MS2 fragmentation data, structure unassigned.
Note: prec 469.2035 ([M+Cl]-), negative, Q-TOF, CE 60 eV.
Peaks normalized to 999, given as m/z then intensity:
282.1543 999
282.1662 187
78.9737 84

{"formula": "C22H34N4O3S", "groups": "sulfonamide, benzene ring", "smiles": "CC(C)c1cc(C(C)C)c(S(=O)(=O)NCc2nnc(C3CCOC3)[nH]2)c(C(C)C)c1", "name": "N-{[5-(oxolan-3-yl)-4H-1,2,4-triazol-3-yl]methyl}-2,4,6-tris(propan-2-yl)benzene-1-sulfonamide"}
